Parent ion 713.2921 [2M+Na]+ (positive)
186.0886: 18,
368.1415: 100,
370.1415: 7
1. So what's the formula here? C18H23N3O2S
2. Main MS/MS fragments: 186.0886 C10H13NNaO+
3. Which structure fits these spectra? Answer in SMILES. CCc1cnc(C(C)NC(=O)N2CCc3ccccc3C2CO)s1
4. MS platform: Bruker timsTOF Pro 2
5. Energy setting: 20/40/60 eV combined
6. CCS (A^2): 265.1
